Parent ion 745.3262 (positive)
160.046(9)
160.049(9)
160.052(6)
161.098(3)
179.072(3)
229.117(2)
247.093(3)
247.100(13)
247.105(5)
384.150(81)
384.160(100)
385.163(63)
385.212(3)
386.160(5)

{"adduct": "[2M+Na]+", "neutral_mass": "361.1678", "formula": "C23H23NO3", "smiles": "CCOc1ccc(OCC(=O)Nc2ccccc2Cc2ccccc2)cc1", "instrument": "Bruker timsTOF Pro 2", "collision_energy": "60 eV", "ccs": "281.9"}
